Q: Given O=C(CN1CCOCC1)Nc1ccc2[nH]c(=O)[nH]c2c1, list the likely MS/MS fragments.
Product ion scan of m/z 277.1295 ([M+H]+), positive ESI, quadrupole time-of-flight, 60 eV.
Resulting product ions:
{"ms2": [[70.0653, 0.20, "C4H8N+"], [72.0808, 0.09, "C4H10N+"], [100.0764, 1.00, "C5H10NO+"]]}
